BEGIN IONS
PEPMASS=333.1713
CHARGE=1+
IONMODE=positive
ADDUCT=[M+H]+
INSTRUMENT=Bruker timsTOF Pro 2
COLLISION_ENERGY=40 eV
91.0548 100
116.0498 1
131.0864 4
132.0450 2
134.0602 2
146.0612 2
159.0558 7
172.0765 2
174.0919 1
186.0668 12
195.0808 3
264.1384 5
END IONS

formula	C20H20N4O
smiles	O=C(c1ccccc1Cn1cncn1)N(Cc1ccccc1)C1CC1
